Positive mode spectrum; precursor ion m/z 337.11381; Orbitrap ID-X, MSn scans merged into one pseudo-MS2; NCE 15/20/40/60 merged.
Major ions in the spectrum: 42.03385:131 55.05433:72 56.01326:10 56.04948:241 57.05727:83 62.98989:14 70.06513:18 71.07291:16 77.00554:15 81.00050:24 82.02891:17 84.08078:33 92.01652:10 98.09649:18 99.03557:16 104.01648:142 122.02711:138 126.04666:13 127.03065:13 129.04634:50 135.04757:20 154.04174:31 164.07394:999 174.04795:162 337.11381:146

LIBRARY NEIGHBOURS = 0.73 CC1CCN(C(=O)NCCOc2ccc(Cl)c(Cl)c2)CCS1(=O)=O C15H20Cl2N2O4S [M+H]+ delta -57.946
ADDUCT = [M+H]+
CANDIDATE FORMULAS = C12H18F2N4O3S (-0.7 ppm), C9H16F4N4O5 (+2.5 ppm), C14H19ClF2N2O3 (+3.9 ppm); 41 CHNOPSFCl formulas within 5 ppm
FORMULA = C12H18F2N4O3S
SMILES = n1cc(NC(=O)N2CCC(C)S(=O)(=O)CC2)cn1CC(F)F
